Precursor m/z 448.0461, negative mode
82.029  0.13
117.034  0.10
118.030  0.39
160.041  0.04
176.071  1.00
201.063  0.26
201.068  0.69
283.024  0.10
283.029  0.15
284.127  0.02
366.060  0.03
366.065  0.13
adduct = [M+HCOO]-
candidate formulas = C19H15Cl2N3O3 (-2.9 ppm), C15H15F6NOS2 (-5.0 ppm), C13H17Cl2F2N3O5 (-8.5 ppm), C11H16F6NO4PS (+9.2 ppm); 220 CHNOPSFCl formulas within 10 ppm
formula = C19H15Cl2N3O3
fragments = 366.065 C19H13ClN3O3-, 176.071 C10H10NO2-, 160.041 C9H6NO2-, 118.030 C7H4NO-, 117.034 C8H5O-, 82.029 C4H4NO-
smiles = O=C(NC1CC1)c1cccc(OCc2nnc(-c3ccc(Cl)cc3Cl)o2)c1
name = N-cyclopropyl-3-{[5-(2,4-dichlorophenyl)-1,3,4-oxadiazol-2-yl]methoxy}benzamide
instrument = Bruker timsTOF Pro 2
collision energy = 40 eV
ccs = 199.6
